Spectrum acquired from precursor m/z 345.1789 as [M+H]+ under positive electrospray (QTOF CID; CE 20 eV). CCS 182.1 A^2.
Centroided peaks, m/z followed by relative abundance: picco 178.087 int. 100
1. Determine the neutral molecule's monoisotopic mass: 344.1712
2. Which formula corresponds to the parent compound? C17H23F3N2O2
3. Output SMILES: COc1ccc(CNC2CCCC(C(F)(F)F)C2)cc1NC(C)=O
